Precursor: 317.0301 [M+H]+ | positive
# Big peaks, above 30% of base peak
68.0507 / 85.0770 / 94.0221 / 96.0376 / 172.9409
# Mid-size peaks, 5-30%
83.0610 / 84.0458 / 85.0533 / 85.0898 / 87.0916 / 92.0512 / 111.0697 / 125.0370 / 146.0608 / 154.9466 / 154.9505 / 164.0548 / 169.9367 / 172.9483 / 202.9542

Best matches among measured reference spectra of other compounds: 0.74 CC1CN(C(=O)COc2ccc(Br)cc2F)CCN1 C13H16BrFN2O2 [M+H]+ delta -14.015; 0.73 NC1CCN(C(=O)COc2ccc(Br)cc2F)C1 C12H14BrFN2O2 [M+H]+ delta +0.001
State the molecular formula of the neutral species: C12H14BrFN2O2
Any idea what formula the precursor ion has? C12H15BrFN2O2+
Fragmentation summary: 172.9409 C6H3BrF+; 96.0376 C6H5F+; 94.0221 C6H3F+; 85.0770 C4H9N2+; 68.0507 C4H6N+
Ring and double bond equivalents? 6
What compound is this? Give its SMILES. O=C(COc1ccc(Br)cc1F)N1CCNCC1
Identity: 2-(4-bromo-2-fluorophenoxy)-1-(piperazin-1-yl)ethan-1-one
Instrument: Bruker timsTOF Pro 2
Collision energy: 60 eV
CCS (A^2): 167.0
